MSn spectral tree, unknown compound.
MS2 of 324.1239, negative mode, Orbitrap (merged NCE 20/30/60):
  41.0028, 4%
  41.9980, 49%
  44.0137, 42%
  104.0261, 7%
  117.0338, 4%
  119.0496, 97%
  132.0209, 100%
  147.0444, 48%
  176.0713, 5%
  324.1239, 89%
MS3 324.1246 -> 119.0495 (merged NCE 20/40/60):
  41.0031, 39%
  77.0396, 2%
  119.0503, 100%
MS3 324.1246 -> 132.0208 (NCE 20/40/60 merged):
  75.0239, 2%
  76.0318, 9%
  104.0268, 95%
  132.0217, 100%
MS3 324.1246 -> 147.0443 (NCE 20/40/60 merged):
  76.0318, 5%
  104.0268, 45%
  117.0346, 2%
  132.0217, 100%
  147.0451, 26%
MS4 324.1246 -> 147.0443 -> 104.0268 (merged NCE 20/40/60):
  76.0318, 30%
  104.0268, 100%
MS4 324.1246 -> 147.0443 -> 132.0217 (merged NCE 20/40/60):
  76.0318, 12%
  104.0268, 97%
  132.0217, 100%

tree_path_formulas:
C19H18NO4- -(C11H11NO3)-> C8H7O-
C19H18NO4- -(C11H14NO2)-> C8H4O2-
C19H18NO4- -(C10H11NO2)-> C9H7O2- -(C2H3O)-> C7H4O-
C19H18NO4- -(C10H11NO2)-> C9H7O2- -(CH3)-> C8H4O2-
ADDUCT: [M-H]-
FORMULA: C19H19NO4
SMILES: COc1cccc2cc(C(=O)NCCC(O)c3ccccc3)oc12
